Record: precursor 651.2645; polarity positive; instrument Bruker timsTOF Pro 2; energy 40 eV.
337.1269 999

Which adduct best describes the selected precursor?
[2M+Na]+
Predicted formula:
C16H18N4O3
